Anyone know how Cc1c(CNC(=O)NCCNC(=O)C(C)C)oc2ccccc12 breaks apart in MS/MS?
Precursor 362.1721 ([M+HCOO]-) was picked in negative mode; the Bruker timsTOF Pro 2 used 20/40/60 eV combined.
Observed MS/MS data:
S, 30-100% at m/z 133.066 [C9H9O-], 160.077 [C10H10NO-], 316.166 [C17H22N3O3-].
M, 5-30% at m/z 129.104 [C6H13N2O-], 186.056 [C11H8NO2-], 196.110.
W, 0-5% at m/z 155.083 [C7H11N2O2-], 362.172.
Collision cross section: 193.4
